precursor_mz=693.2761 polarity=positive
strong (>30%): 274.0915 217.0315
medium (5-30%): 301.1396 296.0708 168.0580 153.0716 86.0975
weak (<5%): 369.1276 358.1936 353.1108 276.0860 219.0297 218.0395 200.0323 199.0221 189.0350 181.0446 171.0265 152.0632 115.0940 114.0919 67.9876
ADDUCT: [2M+H]+
FORMULA: C18H22N2O3S
PRECURSOR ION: C36H45N4O6S2+
FRAGMENTS: 217.0315 C12H9O2S+; 153.0716 C12H9+; 114.0919 C6H12NO+; 86.0975 C5H12N+
SMILES: CN(C)C(=O)C(C)(C)NS(=O)(=O)c1ccccc1-c1ccccc1
NAME: 2-{[1,1'-biphenyl]-2-sulfonamido}-N,N,2-trimethylpropanamide
INSTRUMENT: Bruker timsTOF Pro 2
COLLISION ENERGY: 60 eV
CCS: 251.4
